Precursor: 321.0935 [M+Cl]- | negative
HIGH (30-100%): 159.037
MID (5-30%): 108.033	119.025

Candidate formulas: C12H16F2N4O2 (-0.1 ppm), C15H18N4S (-3.9 ppm), C13H25Cl2FO (-8.9 ppm); 31 CHNOPSFCl formulas within 10 ppm
Suggest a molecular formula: C12H16F2N4O2
Looking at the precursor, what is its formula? C12H16ClF2N4O2-
List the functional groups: secondary amine, urea, pyridine, piperidine
Structural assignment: O=C(Nc1ccc(OC(F)F)nc1)NC1CCNCC1
Which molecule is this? 3-[6-(difluoromethoxy)pyridin-3-yl]-1-(piperidin-4-yl)urea
MS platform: Bruker timsTOF Pro 2
Energy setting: 40 eV
Collision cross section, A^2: 246.7
